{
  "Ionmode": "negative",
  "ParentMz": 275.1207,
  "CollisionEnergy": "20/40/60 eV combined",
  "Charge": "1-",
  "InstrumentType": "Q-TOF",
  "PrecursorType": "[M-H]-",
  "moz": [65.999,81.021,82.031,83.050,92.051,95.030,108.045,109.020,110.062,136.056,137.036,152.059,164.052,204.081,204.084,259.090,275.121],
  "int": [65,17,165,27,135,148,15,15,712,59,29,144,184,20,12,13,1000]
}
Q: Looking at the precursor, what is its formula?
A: C15H16FN2O2-
Q: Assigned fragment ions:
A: 164.052 C9H7FNO-; 152.059 C7H8N2O2-; 95.030 C6H4F-
Q: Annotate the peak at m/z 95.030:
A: C6H4F-
Q: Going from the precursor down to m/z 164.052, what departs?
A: C6H9NO
Q: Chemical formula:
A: C15H17FN2O2
Q: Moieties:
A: amide, benzene ring, aryl fluoride
Q: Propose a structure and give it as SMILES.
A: C(C)(NC(=O)c1c(CC)noc1C)c1cccc(F)c1
